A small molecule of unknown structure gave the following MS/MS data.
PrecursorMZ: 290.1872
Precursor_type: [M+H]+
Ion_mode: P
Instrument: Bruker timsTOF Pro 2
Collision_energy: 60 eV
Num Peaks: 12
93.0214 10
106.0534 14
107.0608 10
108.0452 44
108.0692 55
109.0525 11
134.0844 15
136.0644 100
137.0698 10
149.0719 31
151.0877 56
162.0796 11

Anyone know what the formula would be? C16H23N3O2. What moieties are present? amide; methoxy; aniline nitrogen; pyridine; piperazine. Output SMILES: COc1ccc(N2CCN(C(=O)C(C)C3CC3)CC2)nc1. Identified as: 2-cyclopropyl-1-[4-(5-methoxypyridin-2-yl)piperazin-1-yl]propan-1-one.
